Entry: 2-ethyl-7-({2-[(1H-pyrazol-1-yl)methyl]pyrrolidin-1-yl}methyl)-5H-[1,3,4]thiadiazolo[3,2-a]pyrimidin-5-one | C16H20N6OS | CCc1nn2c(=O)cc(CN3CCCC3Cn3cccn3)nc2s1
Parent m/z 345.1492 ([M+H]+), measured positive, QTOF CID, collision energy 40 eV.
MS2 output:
(68.0494, 12%) "C4H6N+"
(82.0654, 26%) "C5H8N+"
(83.0730, 35%) "C5H9N+"
(120.0809, 39%) "C8H10N+"
(135.0922, 44%) "C8H11N2+"
(148.0766, 24%)
(152.0532, 18%)
(154.1230, 14%)
(163.0871, 11%)
(166.0441, 24%) "C7H8N3S+"
(179.0647, 8%)
(194.0388, 30%) "C8H8N3OS+"
(194.0756, 24%)
(195.0576, 20%)
(223.0654, 42%) "C9H11N4OS+"
(249.0820, 10%) "C11H13N4OS+"
(249.1176, 40%) "C12H17N4S+"
(260.0858, 14%) "C13H14N3OS+"
(277.1120, 100%) "C13H17N4OS+"
(279.1099, 10%)
